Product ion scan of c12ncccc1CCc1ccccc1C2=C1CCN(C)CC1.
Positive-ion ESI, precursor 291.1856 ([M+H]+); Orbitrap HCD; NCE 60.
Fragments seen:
**s [>30%]** 44.0494 [C2H6N+] 218.0963 [C16H12N+] 232.1118 [C17H14N+] 233.1196 [C17H15N+] 244.1117 [C18H14N+] 245.1196 [C18H15N+]
**m [5-30%]** 219.1041 [C16H13N+] 230.0962 [C17H12N+] 243.1039 [C18H13N+] 246.1273 [C18H16N+] 248.1430 [C18H18N+] 258.1273 [C19H16N+]
**w [<5%]** 204.0806 [C15H10N+] 217.0885 [C16H11N+] 231.1041 [C17H13N+] 260.1429 [C19H18N+]
